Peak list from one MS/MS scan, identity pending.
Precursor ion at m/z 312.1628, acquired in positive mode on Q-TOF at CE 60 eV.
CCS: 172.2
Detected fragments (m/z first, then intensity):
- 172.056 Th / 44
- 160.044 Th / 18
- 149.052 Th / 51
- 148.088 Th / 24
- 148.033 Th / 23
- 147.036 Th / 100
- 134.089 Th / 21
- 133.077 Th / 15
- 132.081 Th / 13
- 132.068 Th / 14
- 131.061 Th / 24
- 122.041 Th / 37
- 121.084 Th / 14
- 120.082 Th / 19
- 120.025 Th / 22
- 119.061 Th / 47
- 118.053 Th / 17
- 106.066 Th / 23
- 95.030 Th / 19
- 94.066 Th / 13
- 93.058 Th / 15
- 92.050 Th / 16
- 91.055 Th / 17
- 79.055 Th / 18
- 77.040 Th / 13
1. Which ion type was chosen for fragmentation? [M+H]+
2. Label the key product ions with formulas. 149.052 C8H6FN2+; 147.036 C8H4FN2+; 119.061 C7H7N2+
3. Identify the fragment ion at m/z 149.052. C8H6FN2+
4. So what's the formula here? C17H18FN5
5. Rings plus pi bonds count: 11
6. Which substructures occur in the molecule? aniline nitrogen; nitrile; benzene ring; pyrrolidine; aryl fluoride
7. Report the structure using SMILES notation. CN(C)c1ccc(C2CCCN2c2ccc(F)cc2C#N)nn1
